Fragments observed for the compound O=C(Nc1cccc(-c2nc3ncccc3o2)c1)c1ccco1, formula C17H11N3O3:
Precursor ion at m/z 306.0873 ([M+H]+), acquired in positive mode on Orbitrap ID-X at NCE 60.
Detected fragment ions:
56.0494 0.07; 94.0285 0.24; 95.0126 0.95; 112.0391 0.10; 184.0631 0.57; 185.0709 0.11; 195.0551 0.23; 210.0662 0.07; 211.0740 0.30; 213.0658 0.30; 238.0611 1.00; 306.0874 0.42
